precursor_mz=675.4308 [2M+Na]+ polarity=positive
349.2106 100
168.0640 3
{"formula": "C17H30N2O4", "rdbe": "4", "name": "rac-(3aR,6aR)-N-(1,3-dimethoxypropan-2-yl)-hexahydro-1H-spiro[cyclopenta[b]pyrrole-3,4'-oxane]-1-carboxamide", "smiles": "COCC(COC)NC(=O)N1CC2(CCOCC2)C2CCCC21", "instrument": "Bruker timsTOF Pro 2", "collision_energy": "60 eV", "ccs": "266.1"}
